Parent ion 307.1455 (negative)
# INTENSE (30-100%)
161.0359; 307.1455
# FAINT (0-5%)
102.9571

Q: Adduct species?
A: [M-H]-
Q: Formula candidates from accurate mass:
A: C10H22FN6O2P (+0.6 ppm), C19H20N2O2 (+1.0 ppm), C9H18F2N8O2 (+2.3 ppm), C14H21ClN6 (+3.7 ppm); 15 CHNOPSFCl formulas within 5 ppm
Q: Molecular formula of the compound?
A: C19H20N2O2
Q: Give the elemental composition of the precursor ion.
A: C19H19N2O2-
Q: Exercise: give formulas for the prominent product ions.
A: 161.0359 C8H5N2O2-
Q: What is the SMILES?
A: C1CCCC1(C(=O)Nc1ccccc1C(N)=O)c1ccccc1
Q: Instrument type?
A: Orbitrap ID-X
Q: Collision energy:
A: 20% (normalized)
